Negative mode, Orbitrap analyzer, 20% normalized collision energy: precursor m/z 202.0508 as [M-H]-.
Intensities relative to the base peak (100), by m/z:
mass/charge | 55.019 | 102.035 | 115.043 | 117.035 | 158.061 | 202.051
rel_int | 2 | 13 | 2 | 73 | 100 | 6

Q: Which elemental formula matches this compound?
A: C11H9NO3
Q: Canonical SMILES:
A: Cc1noc(-c2ccccc2)c1C(=O)O
